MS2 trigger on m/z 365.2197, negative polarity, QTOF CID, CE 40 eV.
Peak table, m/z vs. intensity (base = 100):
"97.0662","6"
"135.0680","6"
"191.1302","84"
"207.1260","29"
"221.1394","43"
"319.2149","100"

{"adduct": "[M+HCOO]-", "formula": "C17H28N4O2", "neutral_losses": "CH2O2 (formic acid from the adduct) to 319.2149", "smiles": "C(O)C1CCCN(c2cc(NCC3(O)CCCCC3)ncn2)C1"}
